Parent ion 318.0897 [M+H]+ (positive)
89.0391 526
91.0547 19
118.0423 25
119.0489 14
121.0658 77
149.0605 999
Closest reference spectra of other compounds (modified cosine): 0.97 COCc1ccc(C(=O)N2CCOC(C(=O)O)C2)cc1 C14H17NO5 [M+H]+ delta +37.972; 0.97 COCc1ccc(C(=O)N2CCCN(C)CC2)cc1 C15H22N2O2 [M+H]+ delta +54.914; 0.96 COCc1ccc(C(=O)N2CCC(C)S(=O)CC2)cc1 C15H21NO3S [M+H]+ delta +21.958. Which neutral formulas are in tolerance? C10H22Cl2N3O2P (-0.8 ppm), C17H16ClNO3 (+1.7 ppm), C9H14F3N3O6 (-3.3 ppm), C11H14F2N5O2P (-9.1 ppm); 60 CHNOPSFCl formulas within 10 ppm. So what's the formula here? C17H16ClNO3. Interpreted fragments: 149.0605 C9H9O2+, 121.0658 C8H9O+, 89.0391 C7H5+. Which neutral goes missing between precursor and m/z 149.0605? C8H8ClNO. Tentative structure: COCc1ccc(C(=O)N2CCOc3c(Cl)cccc32)cc1. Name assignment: 8-chloro-4-[4-(methoxymethyl)benzoyl]-3,4-dihydro-2H-1,4-benzoxazine. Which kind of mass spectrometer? Bruker timsTOF Pro 2. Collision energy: 40 eV. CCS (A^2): 174.1.
